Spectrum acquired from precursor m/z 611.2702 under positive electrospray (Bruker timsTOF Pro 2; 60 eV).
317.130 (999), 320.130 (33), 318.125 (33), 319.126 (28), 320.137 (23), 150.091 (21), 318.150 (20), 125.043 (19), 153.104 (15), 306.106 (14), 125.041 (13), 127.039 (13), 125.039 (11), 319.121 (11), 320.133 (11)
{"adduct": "[2M+Na]+", "formula": "C15H22N2O2S", "fragments": "317.130 C15H22N2NaO2S+", "rdbe": "6", "smiles": "Cc1ccc(C(C)NC(=O)N2CCOC3(CCC3)C2)s1"}
